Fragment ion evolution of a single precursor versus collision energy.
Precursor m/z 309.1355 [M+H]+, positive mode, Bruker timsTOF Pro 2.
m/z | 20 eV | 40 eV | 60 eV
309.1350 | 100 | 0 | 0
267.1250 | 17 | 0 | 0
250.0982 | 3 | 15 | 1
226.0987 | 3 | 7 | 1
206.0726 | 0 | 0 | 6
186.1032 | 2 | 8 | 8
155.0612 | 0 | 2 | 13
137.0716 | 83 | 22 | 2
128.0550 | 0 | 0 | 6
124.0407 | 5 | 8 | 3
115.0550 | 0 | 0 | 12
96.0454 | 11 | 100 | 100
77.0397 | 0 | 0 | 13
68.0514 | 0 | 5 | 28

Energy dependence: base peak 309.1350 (C17H17N4O2+) at low CE -> 96.0454 (C5H6NO+) at high CE.
- Deduce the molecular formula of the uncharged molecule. C17H16N4O2
- Translate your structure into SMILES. Cc1nc(C)c(C(=O)N(C)c2ccc(-c3ccccc3)nn2)o1
